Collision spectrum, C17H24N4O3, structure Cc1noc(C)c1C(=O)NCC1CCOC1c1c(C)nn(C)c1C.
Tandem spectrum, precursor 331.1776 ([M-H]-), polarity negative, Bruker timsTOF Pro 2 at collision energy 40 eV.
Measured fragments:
**major (> 30 %)** 96.0453 [C5H6NO-]
**moderate (5–30 %)** 65.9981 / 69.0341 [C4H5O-] / 81.0223 / 94.0294 [C5H4NO-] / 136.0398 [C7H6NO2-] / 138.0422 [C6H6N2O2-] / 139.0515 [C6H7N2O2-]
